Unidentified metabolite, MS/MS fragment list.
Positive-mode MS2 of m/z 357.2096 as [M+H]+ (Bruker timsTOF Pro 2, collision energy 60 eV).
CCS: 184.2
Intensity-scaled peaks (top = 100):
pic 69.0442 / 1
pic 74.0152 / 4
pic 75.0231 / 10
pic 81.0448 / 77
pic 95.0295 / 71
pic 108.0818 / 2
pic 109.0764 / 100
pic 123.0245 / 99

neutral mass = 356.2012
precursor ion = C20H26FN4O+
formula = C20H25FN4O
groups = amide, secondary amine, benzene ring, piperidine, imidazole, aryl fluoride
smiles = c1(C(=O)N(Cc2nccn2CC)C2CC23CCNCC3)ccc(F)cc1
name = N-{6-azaspiro[2.5]octan-1-yl}-N-[(1-ethyl-1H-imidazol-2-yl)methyl]-4-fluorobenzamide
